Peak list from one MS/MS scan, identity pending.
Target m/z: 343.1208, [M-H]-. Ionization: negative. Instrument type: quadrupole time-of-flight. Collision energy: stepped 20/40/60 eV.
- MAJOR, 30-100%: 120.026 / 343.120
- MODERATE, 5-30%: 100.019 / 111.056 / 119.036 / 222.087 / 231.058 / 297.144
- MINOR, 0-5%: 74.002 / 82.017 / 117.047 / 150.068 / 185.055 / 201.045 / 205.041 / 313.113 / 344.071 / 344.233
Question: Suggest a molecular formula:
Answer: C17H17FN4O3
Question: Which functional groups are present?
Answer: amide; nitrile; benzene ring; pyrazole; aryl fluoride
Question: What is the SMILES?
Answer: CCn1cc(OC2COCC2NC(=O)c2ccc(F)c(C#N)c2)cn1
